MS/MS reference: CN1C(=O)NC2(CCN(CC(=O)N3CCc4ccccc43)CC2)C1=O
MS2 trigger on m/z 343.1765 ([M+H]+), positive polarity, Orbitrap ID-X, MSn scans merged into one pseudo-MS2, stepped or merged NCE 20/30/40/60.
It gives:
42.034 Th, 11.3 [C2H4N+]
54.034 Th, 10.3 [C3H4N+]
56.049 Th, 5.0 [C3H6N+]
70.065 Th, 30.0 [C4H8N+]
82.065 Th, 2.7 [C5H8N+]
139.050 Th, 6.4 [C6H7N2O2+]
196.108 Th, 100.0 [C9H14N3O2+]
343.176 Th, 15.1 [C18H23N4O3+]
